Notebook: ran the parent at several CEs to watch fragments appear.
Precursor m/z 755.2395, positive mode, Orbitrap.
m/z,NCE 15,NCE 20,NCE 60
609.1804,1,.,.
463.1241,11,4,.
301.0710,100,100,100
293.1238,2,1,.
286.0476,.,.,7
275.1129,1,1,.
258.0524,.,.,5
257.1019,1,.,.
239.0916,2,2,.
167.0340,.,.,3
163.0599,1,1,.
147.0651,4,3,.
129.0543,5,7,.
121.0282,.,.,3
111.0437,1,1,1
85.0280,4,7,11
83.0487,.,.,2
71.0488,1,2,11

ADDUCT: [M+H]+
FRAGMENTS: 463.1241 C22H23O11+; 301.0710 C16H13O6+; 85.0280 C4H5O2+; 71.0488 C4H7O+
FORMULA: C34H42O19
SMILES: COc1cc(O)c2c(=O)c(OC3OC(COC4OC(C)C(O)C(O)C4O)C(O)C(O)C3OC3OC(C)C(O)C(O)C3O)c(-c3ccc(O)cc3)oc2c1
NAME: Oxytroflavoside G
